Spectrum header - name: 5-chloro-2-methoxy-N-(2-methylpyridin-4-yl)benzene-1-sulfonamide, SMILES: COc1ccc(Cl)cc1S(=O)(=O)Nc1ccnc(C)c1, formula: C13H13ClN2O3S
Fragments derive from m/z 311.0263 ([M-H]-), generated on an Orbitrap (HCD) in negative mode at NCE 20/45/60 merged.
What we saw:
- abundant (>30%): 311.026
- less abundant (5-30%): 106.053, 107.061, 231.033, 232.040
- low abundance (<5%): 141.982, 195.057, 294.995
